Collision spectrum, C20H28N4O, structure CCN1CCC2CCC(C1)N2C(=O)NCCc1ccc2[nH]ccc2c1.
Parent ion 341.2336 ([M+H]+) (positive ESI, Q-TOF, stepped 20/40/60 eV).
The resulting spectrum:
72.081 7 C4H10N+
79.055 4 C6H7+
81.070 7 C6H9+
82.065 8 C5H8N+
84.081 8 C5H10N+
98.097 4 C6H12N+
110.097 4 C7H12N+
144.081 6 C10H10N+
153.103 97 C8H13N2O+
155.154 14 C9H19N2+
181.134 89 C10H17N2O+
341.234 100 C20H29N4O+
